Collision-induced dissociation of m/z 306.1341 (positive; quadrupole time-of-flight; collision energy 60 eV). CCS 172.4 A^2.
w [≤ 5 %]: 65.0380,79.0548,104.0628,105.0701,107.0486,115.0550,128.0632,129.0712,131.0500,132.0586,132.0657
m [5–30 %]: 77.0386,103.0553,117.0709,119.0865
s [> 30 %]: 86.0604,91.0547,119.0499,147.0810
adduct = [M+H]+
formula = C16H19NO5
smiles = O=C(O)C1COCCN1C(=O)Cc1ccc2c(c1)CCCO2
name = 4-[2-(3,4-dihydro-2H-1-benzopyran-6-yl)acetyl]morpholine-3-carboxylic acid
